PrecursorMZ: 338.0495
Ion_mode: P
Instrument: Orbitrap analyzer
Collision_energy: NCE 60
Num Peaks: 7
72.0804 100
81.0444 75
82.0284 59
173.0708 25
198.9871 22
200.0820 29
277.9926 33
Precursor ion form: [M+H]+
Neutral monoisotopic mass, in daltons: 337.0426
Precursor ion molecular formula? C14H17BrN3O2+
Annotated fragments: 277.9926 C11H9BrN3O+; 200.0820 C11H10N3O+; 173.0708 C10H9N2O+; 81.0444 C4H5N2+; 72.0804 C4H10N+
Formula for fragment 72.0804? C4H10N+
Assign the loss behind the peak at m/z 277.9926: C3H8O
State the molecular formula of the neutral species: C14H16BrN3O2
Double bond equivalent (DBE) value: 8
Present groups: alcohol; aniline nitrogen; benzene ring; pyrimidine; aryl bromide
Tentative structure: CC(O)CN(C)c1cc(Oc2ccccc2Br)ncn1
